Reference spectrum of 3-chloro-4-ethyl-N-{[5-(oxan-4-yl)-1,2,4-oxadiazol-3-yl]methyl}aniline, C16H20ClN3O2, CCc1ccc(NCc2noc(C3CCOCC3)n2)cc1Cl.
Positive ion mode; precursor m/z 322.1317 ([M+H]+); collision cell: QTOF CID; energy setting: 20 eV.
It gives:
ABUNDANT (above 30% of base peak): 168.0579 / 286.1555 / 287.1629 / 293.0933
LESS ABUNDANT (5-30%): 174.1036 / 210.0802 / 322.1320
LOW ABUNDANCE (below 5%): 193.0536
Collision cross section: 184.3
